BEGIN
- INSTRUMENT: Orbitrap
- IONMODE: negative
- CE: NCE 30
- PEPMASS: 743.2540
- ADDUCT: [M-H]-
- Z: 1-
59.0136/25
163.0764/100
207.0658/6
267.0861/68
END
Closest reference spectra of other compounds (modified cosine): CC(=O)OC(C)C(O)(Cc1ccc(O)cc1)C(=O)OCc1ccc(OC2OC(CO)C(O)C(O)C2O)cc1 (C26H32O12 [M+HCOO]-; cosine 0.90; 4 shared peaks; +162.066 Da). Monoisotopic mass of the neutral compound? 744.2629. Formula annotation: C37H44O16. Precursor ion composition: C37H43O16-. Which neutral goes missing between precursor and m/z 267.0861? C24H28O10. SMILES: c1cc(O)ccc1CC(O)(C(=O)OCc1ccc(OC2OC(CO)C(O)C(O)C2O)cc1)C(C)OC(=O)C(O)(Cc1ccc(O)cc1)C(C)OC(C)=O.
